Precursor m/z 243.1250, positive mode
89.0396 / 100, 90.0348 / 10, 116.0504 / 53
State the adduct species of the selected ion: [M+H]+. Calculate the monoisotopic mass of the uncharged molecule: 242.1168. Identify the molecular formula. C13H14N4O. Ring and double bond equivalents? 9. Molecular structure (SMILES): CCCc1nnc(NCc2cccc(C#N)c2)o1. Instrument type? Bruker timsTOF Pro 2. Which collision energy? 60 eV.
